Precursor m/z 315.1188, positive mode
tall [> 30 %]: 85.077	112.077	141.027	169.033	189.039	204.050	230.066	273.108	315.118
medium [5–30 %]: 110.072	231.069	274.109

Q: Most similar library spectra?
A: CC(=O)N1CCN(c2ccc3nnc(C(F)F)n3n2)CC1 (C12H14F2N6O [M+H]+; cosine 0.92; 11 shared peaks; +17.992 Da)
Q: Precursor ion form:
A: [M+H]+
Q: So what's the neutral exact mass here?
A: 314.1103
Q: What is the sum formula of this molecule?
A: C12H13F3N6O
Q: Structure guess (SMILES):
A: FC(F)(F)c1nnc2ccc(N3CCN(C(C)=O)CC3)nn12
Q: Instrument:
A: Bruker timsTOF Pro 2
Q: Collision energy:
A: 40 eV
